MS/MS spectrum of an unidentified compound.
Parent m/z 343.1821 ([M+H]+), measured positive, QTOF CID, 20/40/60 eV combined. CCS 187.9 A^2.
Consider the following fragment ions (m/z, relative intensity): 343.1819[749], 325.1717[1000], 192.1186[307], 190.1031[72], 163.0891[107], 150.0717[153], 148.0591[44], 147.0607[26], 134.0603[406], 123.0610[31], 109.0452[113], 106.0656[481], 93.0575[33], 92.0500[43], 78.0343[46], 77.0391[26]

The [M+H]+ assignment implies a neutral mass of 343.1821 - 1.0073 = 342.1748 Da.
Only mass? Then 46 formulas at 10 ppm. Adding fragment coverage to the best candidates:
C20H23FN2O2 +1.4 ppm, 94%
C17H24F2N2O3 -2.0 ppm, 59%
C17H27FN2O2S -8.5 ppm, 61%
Top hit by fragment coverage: C20H23FN2O2 [+1.4 ppm, RDBE 10]
The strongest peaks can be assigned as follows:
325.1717 C20H22FN2O+, loss of water (H2O)
192.1186 C12H15FN+, loss of C8H9NO2
150.0717 C9H9FN+, loss of C11H15NO2
134.0603 C8H8NO+, loss of C12H16FNO
106.0656 C7H8N+, loss of C13H16FNO2
Putative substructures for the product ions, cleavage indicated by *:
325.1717 *C1(Cc2ccccc2F)CCN(C(=O)CCc2cccnc2)CC1
192.1186 *N1CCC(*)(Cc2ccccc2F)CC1
134.0603 *C(=O)CCc1cccnc1
106.0656 *CCc1cccnc1
The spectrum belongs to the C20H23FN2O2 compound O=C(CCc1cccnc1)N1CCC(O)(Cc2ccccc2F)CC1.
